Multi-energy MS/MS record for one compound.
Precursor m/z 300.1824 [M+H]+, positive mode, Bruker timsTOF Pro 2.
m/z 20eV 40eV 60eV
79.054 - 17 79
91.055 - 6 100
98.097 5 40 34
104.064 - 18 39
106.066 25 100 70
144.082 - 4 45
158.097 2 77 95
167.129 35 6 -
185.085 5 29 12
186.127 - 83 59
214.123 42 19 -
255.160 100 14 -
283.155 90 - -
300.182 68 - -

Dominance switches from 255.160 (C15H19N4+) to 91.055 (C7H7+) across the collision energy range.
Question: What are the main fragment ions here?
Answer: 283.155 C16H19N4O+, 255.160 C15H19N4+, 214.123 C14H16NO+, 186.127 C13H16N+, 167.129 C8H15N4+, 158.097 C11H12N+, 144.082 C10H10N+, 106.066 C7H8N+
Question: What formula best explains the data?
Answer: C16H21N5O
Question: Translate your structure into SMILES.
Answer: NC(C(=O)N1CCC(Cn2ccnn2)CC1)c1ccccc1
Question: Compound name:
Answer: 2-amino-2-phenyl-1-{4-[(1H-1,2,3-triazol-1-yl)methyl]piperidin-1-yl}ethan-1-one
